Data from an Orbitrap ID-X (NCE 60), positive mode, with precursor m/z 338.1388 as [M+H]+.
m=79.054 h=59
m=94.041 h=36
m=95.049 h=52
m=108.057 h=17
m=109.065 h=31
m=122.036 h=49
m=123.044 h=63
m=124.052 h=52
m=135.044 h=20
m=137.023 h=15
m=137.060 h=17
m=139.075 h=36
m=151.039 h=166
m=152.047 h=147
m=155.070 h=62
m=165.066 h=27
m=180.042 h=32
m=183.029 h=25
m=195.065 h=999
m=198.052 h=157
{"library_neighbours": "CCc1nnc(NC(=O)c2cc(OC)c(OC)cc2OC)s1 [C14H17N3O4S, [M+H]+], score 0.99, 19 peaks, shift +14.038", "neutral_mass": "337.1314", "formula": "C20H19NO4", "fragments": "195.065 C10H11O4+, 155.070 C8H11O3+, 152.047 C8H8O3+, 151.039 C8H7O3+, 139.075 C8H11O2+, 124.052 C7H8O2+, 123.044 C7H7O2+, 122.036 C7H6O2+", "groups": "amide; methoxy; benzene ring", "smiles": "COc1cc(OC)c(C(=O)Nc2cccc3ccccc23)cc1OC"}
